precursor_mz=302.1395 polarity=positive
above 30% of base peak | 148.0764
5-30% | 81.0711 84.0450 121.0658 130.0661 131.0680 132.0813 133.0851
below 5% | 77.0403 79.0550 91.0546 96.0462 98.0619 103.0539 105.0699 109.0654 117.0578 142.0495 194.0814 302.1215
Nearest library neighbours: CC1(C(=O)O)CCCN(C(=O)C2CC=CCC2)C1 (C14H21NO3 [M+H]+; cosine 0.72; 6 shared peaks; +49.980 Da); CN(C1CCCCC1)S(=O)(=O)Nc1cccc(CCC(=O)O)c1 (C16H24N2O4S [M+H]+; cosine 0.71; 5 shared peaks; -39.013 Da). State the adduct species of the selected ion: [M+H-H2O]+. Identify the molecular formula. C17H21NO5. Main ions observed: 148.0764 C9H10NO+; 132.0813 C9H10N+; 130.0661 C9H8N+; 121.0658 C8H9O+; 98.0619 C5H8NO+; 84.0450 C4H6NO+; 81.0711 C6H9+; 77.0403 C6H5+. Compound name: 4-[2-(1-hydroxycyclopentyl)acetyl]-2,3,4,5-tetrahydro-1,4-benzoxazepine-5-carboxylic acid. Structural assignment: c1cccc2c1OCCN(C(=O)CC1(O)CCCC1)C2C(=O)O. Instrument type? Bruker timsTOF Pro 2. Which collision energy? 40 eV. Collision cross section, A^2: 172.9.
